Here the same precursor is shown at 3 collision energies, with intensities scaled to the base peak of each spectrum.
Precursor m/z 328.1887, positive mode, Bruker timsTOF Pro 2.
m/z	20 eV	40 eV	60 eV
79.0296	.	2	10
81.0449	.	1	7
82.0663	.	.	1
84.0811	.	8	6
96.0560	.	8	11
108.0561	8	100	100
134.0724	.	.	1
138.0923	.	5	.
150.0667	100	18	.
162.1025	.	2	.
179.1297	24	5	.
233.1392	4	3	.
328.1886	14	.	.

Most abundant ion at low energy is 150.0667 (C7H8N3O+); at high energy it is 108.0561 (C5H6N3+).
Adduct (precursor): [M+H]+. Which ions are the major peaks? 179.1297 C9H15N4+; 150.0667 C7H8N3O+; 108.0561 C5H6N3+; 96.0560 C4H6N3+; 79.0296 C4H3N2+. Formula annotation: C16H21N7O. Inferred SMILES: O=C(CCNc1ncccn1)N1CCC(Nc2cccnn2)CC1.
